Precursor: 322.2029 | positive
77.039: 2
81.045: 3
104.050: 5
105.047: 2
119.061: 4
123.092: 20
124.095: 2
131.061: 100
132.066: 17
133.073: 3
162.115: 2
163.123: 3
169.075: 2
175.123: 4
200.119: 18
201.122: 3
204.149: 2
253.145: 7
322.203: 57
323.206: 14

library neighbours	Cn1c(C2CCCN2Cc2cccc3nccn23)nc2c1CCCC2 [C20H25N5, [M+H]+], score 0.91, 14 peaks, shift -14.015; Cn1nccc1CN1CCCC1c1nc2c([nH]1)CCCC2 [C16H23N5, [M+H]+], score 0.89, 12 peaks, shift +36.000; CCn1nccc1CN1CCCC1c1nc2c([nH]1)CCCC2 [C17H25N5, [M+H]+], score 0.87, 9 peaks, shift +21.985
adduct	[M+H]+
neutral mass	321.1953
candidate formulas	C19H23N5 (+0.9 ppm), C18H28ClN3 (-4.8 ppm), C19H28FNS (+9.3 ppm); 18 CHNOPSFCl formulas within 10 ppm
formula	C19H23N5
groups	tertiary amine, pyridine, pyrrolidine, imidazole
smiles	C1CCCc2nc(C3CCCN3Cc3cccc4nccn34)[nH]c21
instrument	Bruker timsTOF Pro 2
collision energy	20/40/60 eV combined
ccs	170.3
